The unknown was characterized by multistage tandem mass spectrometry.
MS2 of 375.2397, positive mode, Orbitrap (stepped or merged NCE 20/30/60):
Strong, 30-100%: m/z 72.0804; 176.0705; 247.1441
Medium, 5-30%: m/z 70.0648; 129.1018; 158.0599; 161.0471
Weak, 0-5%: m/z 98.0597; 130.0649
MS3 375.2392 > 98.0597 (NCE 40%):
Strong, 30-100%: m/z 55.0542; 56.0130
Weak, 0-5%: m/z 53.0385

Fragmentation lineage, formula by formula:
C20H31N4O3+ -(C15H23N3O2)-> C5H8NO+
1. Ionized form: [M+H]+
2. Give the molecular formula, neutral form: C20H30N4O3
3. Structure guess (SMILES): CNC(=O)C1CCCN1C(=O)NCC(c1cccc(OC)c1)N1CCCC1
